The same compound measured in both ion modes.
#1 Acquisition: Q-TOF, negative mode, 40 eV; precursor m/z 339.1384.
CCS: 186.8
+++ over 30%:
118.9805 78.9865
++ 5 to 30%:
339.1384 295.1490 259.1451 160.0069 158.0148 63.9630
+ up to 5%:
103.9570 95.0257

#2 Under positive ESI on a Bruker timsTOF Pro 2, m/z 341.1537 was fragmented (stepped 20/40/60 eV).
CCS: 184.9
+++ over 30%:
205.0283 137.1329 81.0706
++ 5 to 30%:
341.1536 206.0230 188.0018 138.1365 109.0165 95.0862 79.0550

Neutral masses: 340.1457 from 339.1384 as [M-H]-; 340.1464 from 341.1537 as [M+H]+.
Question: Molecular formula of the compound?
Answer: C16H24N2O4S
Question: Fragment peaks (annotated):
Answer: from the [M+H]+ precursor, 188.0018 C6H6NO4S+, 137.1329 C10H17+, 95.0862 C7H11+, 81.0706 C6H9+, 79.0550 C6H7+
Question: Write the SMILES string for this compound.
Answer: CC1(C)C2CCC1(C)C(NC(=O)c1coc(CS(C)(=O)=O)n1)C2
